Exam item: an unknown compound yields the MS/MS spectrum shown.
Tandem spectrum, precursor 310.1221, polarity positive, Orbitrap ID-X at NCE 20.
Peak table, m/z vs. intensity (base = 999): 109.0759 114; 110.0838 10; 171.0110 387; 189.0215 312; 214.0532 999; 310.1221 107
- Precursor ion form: [M+H]+
- what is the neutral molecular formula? C14H19N3O3S
- Functional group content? methoxy, sulfonamide, benzene ring, pyrazole
- Canonical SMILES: COc1ccccc1S(=O)(=O)N(C)Cc1cnn(C)c1C
